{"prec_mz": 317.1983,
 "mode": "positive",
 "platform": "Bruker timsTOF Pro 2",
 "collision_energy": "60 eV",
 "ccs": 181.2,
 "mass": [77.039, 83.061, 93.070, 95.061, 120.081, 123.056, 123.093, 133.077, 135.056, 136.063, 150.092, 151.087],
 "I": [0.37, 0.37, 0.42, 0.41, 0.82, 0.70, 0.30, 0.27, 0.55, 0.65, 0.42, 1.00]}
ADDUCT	[M+H]+
NEUTRAL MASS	316.1899
PRECURSOR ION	C17H25N4O2+
FRAGMENTS	151.087 C8H11N2O+, 123.056 C6H7N2O+, 120.081 C8H10N+
FORMULA	C17H24N4O2
GROUPS	amide; methoxy; pyridine; pyrazole
SMILES	COc1c(C)cnc(CNC(=O)c2c(C)n[nH]c2C(C)C)c1C
